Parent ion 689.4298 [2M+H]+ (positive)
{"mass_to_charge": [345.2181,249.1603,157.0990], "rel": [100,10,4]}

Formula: C20H28N2O3
Precursor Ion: C40H57N4O6+
Fragments: 345.2181 C20H29N2O3+; 249.1603 C14H21N2O2+; 157.0990 C7H13N2O2+
Smiles: O=C(NC1C=CC(CO)C1)NC(CC1CCOCC1)c1ccccc1
Instrument: Bruker timsTOF Pro 2
Collision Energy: 20 eV
Ccs: 272.8
